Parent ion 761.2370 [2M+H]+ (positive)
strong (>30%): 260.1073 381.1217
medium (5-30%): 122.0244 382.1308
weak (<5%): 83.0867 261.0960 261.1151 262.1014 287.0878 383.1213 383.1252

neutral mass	380.1154
formula	C16H20N4O5S
fragments	122.0244 C6H4NO2+
smiles	o1nc(C)c(S(=O)(=O)N2CCCN(C(=O)c3ccc(O)nc3)CC2)c1C
instrument	Bruker timsTOF Pro 2
collision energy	20/40/60 eV combined
ccs	253.9
